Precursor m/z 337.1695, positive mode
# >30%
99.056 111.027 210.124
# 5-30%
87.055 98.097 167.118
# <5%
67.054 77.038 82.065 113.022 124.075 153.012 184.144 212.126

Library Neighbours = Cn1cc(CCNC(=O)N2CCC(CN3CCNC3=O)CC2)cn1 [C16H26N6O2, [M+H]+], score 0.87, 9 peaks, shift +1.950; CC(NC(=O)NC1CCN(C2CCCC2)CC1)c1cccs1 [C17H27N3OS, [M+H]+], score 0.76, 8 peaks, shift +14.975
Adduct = [M+H]+
Candidate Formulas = C16H24N4O2S (+0.7 ppm), C15H26ClFN2O3 (+1.9 ppm), C14H26FN2O4P (+2.4 ppm); 42 CHNOPSFCl formulas within 10 ppm
Formula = C16H24N4O2S
Precursor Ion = C16H25N4O2S+
Fragments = 210.124 C10H16N3O2+; 111.027 C6H7S+; 99.056 C4H7N2O+
Smiles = CC(NC(=O)N1CCC(CN2CCNC2=O)CC1)c1ccsc1
Instrument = Bruker timsTOF Pro 2
Collision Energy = 40 eV
Ccs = 174.8
